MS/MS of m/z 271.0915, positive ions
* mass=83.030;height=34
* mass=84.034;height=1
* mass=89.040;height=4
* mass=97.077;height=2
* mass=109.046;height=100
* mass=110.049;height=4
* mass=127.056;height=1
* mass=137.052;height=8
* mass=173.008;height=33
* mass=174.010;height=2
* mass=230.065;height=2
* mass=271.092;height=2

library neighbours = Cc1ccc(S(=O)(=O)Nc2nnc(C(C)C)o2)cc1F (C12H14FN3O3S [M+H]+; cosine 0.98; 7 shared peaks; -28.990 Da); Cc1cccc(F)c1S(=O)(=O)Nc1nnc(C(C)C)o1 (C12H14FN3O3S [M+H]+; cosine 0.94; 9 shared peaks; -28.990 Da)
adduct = [M+H]+
candidate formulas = C10H9F3N6 (+0.5 ppm), C12H15FN2O2S (+1.5 ppm), C10H17F2O4P (+3.6 ppm), C7H10F4N6O (-3.7 ppm), C7H11ClN10 (-5.3 ppm); 28 CHNOPSFCl formulas within 10 ppm
formula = C12H15FN2O2S
fragments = 173.008 C7H6FO2S+; 109.046 C7H6F+
diagnostic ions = 109.046 = fluorobenzyl
name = N-(2-cyanoethyl)-N-ethyl-3-fluoro-4-methylbenzene-1-sulfonamide
smiles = CCN(CCC#N)S(=O)(=O)c1ccc(C)c(F)c1
instrument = Bruker timsTOF Pro 2
collision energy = 20/40/60 eV combined
ccs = 154.4
